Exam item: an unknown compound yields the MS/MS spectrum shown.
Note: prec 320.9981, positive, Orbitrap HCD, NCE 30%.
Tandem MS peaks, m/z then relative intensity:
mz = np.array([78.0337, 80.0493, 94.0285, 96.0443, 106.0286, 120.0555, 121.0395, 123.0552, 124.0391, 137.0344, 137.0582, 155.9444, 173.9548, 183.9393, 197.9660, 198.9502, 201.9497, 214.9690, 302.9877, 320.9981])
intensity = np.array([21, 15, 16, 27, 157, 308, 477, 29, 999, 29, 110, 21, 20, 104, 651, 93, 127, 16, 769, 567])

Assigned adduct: [M+H]+. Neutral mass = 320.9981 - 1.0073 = 319.9908 Da.
Allowing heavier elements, C12H9BrN4O2 fits at -0.2 ppm (RDBE 10).
Interpretation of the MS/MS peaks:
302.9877 C12H8BrN4O+, loss of water (H2O)
197.9660 C6H5BrN3+, loss of C6H5NO2
183.9393 C6H3BrNO+, loss of C6H7N3O
137.0582 C6H7N3O+, loss of C6H3BrNO
121.0395 C6H5N2O+, loss of C6H5BrN2O
120.0555 C6H6N3+, loss of C6H4BrNO2
106.0286 C6H4NO+, loss of C6H6BrN3O
Product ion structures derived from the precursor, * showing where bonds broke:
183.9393 *C(=O)c1cncc(Br)c1
137.0582 *NNC(=O)c1cccnc1
121.0395 *NC(=O)c1cccnc1
106.0286 *C(=O)c1cccnc1
So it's O=C(NNC(=O)c1cncc(Br)c1)c1cccnc1, which fits C12H9BrN4O2.
